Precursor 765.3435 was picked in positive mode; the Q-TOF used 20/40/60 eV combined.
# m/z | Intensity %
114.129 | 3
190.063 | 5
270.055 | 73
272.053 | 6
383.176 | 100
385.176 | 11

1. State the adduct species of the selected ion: [2M+H]+
2. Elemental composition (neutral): C17H26N4O4S
3. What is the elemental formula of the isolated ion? C34H53N8O8S2+
4. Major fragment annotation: 270.055 C10H12N3O4S+, 114.129 C7H16N+
5. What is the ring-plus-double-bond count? 7
6. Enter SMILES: CC1CCCCC1NC(=O)Cn1cnc2c(c1=O)CCN(S(C)(=O)=O)C2
